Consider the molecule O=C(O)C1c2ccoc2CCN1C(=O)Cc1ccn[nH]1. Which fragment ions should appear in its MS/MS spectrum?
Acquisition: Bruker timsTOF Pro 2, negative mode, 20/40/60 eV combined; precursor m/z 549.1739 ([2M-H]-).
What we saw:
Dominant (>30%): 274.0842 [C13H12N3O4-], 230.0932 [C12H12N3O2-], 107.0252 [C5H3N2O-]. Intermediate (5-30%): 109.0435.
Ion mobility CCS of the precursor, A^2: 220.1
